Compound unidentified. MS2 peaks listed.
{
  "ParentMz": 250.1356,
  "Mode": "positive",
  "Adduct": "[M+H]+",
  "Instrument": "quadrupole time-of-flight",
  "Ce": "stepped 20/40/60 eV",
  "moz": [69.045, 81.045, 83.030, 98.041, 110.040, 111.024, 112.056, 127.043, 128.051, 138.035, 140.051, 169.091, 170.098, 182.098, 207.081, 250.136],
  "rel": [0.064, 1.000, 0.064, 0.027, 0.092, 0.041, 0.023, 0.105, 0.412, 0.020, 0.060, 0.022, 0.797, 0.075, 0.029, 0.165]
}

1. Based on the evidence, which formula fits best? C13H16FN3O
2. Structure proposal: CCCOc1cc(F)ccc1NCc1ncc[nH]1
